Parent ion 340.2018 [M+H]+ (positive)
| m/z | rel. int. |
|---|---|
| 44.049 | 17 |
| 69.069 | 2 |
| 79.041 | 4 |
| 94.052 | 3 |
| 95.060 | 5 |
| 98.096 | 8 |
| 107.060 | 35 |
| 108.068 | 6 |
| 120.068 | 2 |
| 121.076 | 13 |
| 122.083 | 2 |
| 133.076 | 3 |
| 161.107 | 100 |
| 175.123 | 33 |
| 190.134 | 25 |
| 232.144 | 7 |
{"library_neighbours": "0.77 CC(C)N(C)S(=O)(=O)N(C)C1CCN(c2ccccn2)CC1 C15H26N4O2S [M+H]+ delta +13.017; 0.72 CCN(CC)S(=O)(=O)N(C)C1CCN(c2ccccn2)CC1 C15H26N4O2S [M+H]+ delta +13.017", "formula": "C20H25N3O2", "smiles": "Cc1ccccc1OCC(=O)NCC1CCN(c2ccncc2)CC1", "instrument": "Orbitrap ID-X", "collision_energy": "NCE 60"}
